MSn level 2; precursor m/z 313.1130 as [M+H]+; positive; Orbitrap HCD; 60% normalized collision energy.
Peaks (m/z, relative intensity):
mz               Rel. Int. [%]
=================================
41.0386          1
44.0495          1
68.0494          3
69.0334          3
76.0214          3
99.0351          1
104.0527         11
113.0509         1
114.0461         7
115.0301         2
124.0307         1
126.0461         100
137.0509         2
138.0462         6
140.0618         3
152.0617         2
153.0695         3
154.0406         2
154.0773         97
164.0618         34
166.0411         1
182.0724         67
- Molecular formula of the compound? C13H17FN4O2S
- Structure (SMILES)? O=C(C1CN(c2ncc(F)cn2)CCO1)N1CCSCC1
